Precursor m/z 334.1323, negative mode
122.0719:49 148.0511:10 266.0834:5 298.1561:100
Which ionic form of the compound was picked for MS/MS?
[M+Cl]-
Determine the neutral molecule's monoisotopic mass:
299.1634
What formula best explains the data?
C17H21N3O2
Which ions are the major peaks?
298.1561 C17H20N3O2-, 148.0511 C7H6N3O-, 122.0719 C6H8N3-
Report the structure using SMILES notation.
COc1ccc(CC(C)C(=O)Nc2cc(C3CC3)[nH]n2)cc1
Instrument:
Orbitrap ID-X
Which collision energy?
NCE 15/20/60 merged
